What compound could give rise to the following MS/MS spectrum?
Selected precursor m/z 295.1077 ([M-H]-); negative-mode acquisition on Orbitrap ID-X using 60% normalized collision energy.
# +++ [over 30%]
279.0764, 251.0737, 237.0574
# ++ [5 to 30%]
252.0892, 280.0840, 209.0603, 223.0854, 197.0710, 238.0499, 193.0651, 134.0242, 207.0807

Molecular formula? C17H16N2O3. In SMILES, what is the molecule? COc1ccc(-c2c(-c3ccc(O)cc3O)n[nH]c2C)cc1.
